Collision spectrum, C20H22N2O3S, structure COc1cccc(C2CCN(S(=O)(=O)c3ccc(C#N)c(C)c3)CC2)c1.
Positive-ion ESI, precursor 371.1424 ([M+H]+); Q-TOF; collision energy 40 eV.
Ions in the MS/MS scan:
mz: 83.073 89.039 116.050 117.070 135.081 144.056 147.081 148.088 162.101 176.107 180.012 190.123
norm. int.: 0.110 0.087 1.000 0.080 0.158 0.258 0.174 0.245 0.080 0.543 0.387 0.350
